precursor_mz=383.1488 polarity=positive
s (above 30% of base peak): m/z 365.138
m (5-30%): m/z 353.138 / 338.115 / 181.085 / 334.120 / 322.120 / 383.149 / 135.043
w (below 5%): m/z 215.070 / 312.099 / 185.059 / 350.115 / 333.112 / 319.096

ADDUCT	[M+H-2H2O]+
CANDIDATE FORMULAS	C17H31N4O2PS2 (+0.1 ppm), C22H26O8 (-0.3 ppm), C18H23ClN8O2 (-1.4 ppm), C12H27FN6O7S (-4.6 ppm); 81 CHNOPSFCl formulas within 5 ppm
FORMULA	C22H26O8
FRAGMENTS	365.138 C22H21O5+; 353.138 C21H21O5+; 338.115 C20H18O5+; 334.120 C21H18O4+; 322.120 C20H18O4+; 215.070 C13H11O3+; 181.085 C10H13O3+; 135.043 C8H7O2+
SMILES	O1COc2cc3c(cc21)C(O)C(CO)C(CO)C3c1cc(OC)c(OC)c(OC)c1
NAME	Picropodophyllol
INSTRUMENT	Orbitrap ID-X
COLLISION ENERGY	NCE 20
